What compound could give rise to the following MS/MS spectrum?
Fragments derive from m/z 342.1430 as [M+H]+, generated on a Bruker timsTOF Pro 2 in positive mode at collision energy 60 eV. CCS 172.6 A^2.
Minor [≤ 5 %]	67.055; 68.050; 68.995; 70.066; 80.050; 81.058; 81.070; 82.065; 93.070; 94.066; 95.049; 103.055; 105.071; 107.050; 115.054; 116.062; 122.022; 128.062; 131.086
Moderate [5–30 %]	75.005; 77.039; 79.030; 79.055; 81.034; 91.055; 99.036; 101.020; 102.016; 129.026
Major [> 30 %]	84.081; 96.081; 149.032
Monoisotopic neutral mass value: 341.1351
Precursor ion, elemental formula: C16H19F3N3O2+
Formula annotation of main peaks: 149.032 C5H4F3N2+, 96.081 C6H10N+, 84.081 C5H10N+
Note: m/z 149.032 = C5H4F3N2+
What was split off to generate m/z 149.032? C11H15NO2
Molecular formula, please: C16H18F3N3O2
Rings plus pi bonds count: 8
In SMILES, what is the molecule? O=C(Cn1ccc(C(F)(F)F)n1)N1CCCCCC1c1ccco1
